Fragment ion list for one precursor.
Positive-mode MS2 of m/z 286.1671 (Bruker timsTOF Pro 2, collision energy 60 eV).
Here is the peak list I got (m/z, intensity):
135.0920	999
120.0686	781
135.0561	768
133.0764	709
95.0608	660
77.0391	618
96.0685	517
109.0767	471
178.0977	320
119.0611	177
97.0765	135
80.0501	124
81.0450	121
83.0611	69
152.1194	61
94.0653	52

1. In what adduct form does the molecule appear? [M+H]+
2. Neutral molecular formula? C15H19N5O
3. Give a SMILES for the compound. Cc1cn2c(n1)CCC(NC(=O)c1cc(C3CC3)[nH]n1)C2
4. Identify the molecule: 5-cyclopropyl-N-{2-methyl-5H,6H,7H,8H-imidazo[1,2-a]pyridin-6-yl}-1H-pyrazole-3-carboxamide
